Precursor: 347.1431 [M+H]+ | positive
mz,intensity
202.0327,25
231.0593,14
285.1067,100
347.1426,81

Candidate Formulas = C18H22N2O3S (+2.1 ppm), C15H26ClF3OS (+3.8 ppm), C10H26N4O5S2 (+3.9 ppm); 79 CHNOPSFCl formulas within 10 ppm
Formula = C18H22N2O3S
Rdbe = 9
Groups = amide; alcohol; benzene ring; piperidine; thiazole
Smiles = O=C(c1csc(Cc2ccccc2)n1)N1CCC(OCCO)CC1
Instrument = Bruker timsTOF Pro 2
Collision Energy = 20 eV
Ccs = 177.0
